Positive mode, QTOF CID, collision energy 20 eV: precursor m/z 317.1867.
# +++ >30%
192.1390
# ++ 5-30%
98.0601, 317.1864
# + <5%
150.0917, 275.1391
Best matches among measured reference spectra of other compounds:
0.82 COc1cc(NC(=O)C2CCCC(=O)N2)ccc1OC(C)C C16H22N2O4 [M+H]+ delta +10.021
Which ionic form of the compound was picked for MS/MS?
[M+H]+
Proposed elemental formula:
C18H24N2O3
Precursor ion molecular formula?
C18H25N2O3+
Rings/DBs:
8
Elucidated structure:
CC(C)Oc1ccc2c(c1)CCCN2C(=O)C1CCCC(=O)N1
